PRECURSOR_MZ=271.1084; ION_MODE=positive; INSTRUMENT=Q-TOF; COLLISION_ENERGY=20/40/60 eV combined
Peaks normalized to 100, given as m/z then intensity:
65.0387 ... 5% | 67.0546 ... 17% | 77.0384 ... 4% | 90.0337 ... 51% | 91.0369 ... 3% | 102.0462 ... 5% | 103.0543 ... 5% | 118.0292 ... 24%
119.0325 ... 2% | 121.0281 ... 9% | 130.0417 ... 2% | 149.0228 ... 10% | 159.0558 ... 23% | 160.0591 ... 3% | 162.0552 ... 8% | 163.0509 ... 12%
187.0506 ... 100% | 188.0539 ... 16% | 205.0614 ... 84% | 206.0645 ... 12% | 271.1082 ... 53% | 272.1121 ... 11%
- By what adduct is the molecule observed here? [M+H-CH3OH]+
- What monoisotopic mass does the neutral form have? 302.1267
- Formula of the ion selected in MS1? C15H15N2O3+
- Fragment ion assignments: 205.0614 C10H9N2O3+, 187.0506 C10H7N2O2+, 163.0509 C8H7N2O2+, 159.0558 C9H7N2O+, 67.0546 C5H7+
- Composition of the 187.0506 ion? C10H7N2O2+
- Elemental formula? C16H18N2O4
- What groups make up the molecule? ester; methoxy; benzene ring
- Which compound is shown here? 2-methoxycyclopentyl 3-(5-methyl-1,3,4-oxadiazol-2-yl)benzoate
- Annotation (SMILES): COC1CCCC1OC(=O)c1cccc(-c2nnc(C)o2)c1
